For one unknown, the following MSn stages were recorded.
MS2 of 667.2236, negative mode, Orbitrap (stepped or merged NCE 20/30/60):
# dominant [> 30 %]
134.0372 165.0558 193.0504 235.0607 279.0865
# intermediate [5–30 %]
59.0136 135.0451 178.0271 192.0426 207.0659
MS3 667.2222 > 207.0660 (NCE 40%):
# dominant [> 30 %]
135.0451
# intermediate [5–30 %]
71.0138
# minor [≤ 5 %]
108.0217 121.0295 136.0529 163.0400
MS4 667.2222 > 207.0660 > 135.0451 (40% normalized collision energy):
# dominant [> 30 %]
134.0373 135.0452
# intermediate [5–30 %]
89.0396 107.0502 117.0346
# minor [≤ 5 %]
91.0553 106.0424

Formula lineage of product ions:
C31H39O16- -(C20H28O12)-> C11H11O4- -(C3H4O2)-> C8H7O2-
{"adduct": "[M-H]-", "formula": "C31H40O16", "smiles": "COc1ccc(C=CC(=O)OC2C(C)OC(OC3C=C(CO)C4C(OC5OC(CO)C(O)C(O)C5O)OC=CC34)C(O)C2O)cc1O", "name": "Scropheanoside I"}
